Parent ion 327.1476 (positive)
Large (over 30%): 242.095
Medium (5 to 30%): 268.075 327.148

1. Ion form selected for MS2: [M+H]+
2. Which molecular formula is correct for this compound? C14H22N4O3S
3. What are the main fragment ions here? 268.075 C11H14N3O3S+; 242.095 C10H16N3O2S+
4. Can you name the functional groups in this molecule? sulfonamide, urea, pyridine, piperidine
5. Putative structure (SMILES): CC(C)NC(=O)NS(=O)(=O)c1cnccc1N1CCCCC1
6. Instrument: Orbitrap ID-X
7. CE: 15% (normalized)
